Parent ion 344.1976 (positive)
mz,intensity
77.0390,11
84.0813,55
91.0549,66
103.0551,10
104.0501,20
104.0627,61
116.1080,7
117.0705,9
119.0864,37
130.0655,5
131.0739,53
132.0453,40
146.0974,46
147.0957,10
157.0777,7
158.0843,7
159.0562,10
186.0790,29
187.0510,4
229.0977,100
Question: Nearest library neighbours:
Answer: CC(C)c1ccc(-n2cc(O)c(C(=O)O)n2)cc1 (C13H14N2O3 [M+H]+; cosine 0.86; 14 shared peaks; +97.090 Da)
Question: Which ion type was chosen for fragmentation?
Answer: [M+H]+
Question: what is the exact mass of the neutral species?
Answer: 343.1896
Question: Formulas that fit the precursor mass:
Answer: C14H28F3N3OS (-0.6 ppm), C19H25N3O3 (+2.1 ppm), C17H30NO4P (-2.7 ppm), C15H29F3NO2P (+4.4 ppm), C17H24F3N3O (+9.3 ppm); 40 CHNOPSFCl formulas within 10 ppm
Question: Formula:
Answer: C19H25N3O3
Question: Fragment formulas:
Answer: 229.0977 C13H13N2O2+; 104.0627 C8H8+; 91.0549 C7H7+
Question: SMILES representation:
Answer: Oc1cn(-c2ccc(C(C)C)cc2)nc1C(=O)N1CCC(OC)CC1
Question: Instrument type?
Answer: Bruker timsTOF Pro 2
Question: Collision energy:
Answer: 60 eV
Question: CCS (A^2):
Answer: 190.6
